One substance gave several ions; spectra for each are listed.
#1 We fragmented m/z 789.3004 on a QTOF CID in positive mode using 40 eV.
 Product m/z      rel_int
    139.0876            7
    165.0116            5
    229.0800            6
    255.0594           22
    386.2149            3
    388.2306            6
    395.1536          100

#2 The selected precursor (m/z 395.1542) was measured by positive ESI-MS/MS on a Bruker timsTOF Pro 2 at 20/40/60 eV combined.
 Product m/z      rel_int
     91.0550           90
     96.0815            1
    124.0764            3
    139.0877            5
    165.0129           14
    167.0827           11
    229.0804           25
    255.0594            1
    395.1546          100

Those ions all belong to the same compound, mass 394.1466 from 789.3004 as [2M+H]+; 394.1469 from 395.1542 as [M+H]+.
1. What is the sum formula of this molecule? C21H22N4O2S
2. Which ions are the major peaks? from the [M+H]+ precursor, 229.0804 C13H13N2S+, 167.0827 C8H11N2O2+, 165.0129 C7H5N2OS+, 139.0877 C7H11N2O+, 91.0550 C7H7+
3. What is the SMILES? Cc1nn(Cc2ccccc2)c2sc(C(=O)N3CCCC4C(=O)NCC43)cc12
4. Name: 1-{1-benzyl-3-methyl-1H-thieno[2,3-c]pyrazole-5-carbonyl}-octahydro-1H-pyrrolo[3,4-b]pyridin-5-one
